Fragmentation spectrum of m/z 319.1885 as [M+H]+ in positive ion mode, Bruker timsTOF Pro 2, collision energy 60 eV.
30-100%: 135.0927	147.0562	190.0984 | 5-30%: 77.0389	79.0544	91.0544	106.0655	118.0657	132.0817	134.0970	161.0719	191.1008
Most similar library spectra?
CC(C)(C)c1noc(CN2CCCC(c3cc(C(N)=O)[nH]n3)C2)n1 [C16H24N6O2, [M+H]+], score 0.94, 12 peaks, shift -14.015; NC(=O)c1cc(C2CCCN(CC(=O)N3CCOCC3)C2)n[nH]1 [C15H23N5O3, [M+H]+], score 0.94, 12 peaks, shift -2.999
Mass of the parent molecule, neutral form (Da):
318.1804
Possible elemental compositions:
C15H22N6O2 (+2.5 ppm), C15H30N2OS2 (+4.0 ppm), C17H28F2OS (-5.2 ppm), C23H23F (+8.9 ppm), C12H23F5N4 (-9.6 ppm); 25 CHNOPSFCl formulas within 10 ppm
Which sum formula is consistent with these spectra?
C15H22N6O2
Proposed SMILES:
CC(C)c1noc(CN2CCCC(c3cc(C(N)=O)[nH]n3)C2)n1
